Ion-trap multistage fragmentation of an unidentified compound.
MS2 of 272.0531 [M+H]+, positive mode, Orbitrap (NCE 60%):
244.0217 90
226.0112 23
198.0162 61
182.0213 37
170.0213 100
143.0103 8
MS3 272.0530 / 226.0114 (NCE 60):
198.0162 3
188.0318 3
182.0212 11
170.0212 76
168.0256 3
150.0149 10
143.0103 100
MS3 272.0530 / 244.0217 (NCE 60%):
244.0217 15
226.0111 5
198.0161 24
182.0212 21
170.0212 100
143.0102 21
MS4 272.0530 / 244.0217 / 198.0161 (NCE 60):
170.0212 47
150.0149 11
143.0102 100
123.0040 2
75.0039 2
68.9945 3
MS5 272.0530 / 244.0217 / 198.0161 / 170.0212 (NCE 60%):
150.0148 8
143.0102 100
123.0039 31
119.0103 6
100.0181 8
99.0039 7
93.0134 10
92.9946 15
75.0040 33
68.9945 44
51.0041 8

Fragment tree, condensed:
C12H9F3NO3+, minus C2H6O gives C10H3F3NO2+
C12H9F3NO3+, minus C2H4 gives C10H5F3NO3+, minus CH2O2 gives C9H3F3NO+, minus CO gives C8H3F3N+
1. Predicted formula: C12H8F3NO3
2. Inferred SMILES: CCOC(=O)c1c[nH]c2c(F)c(F)c(F)cc2c1=O
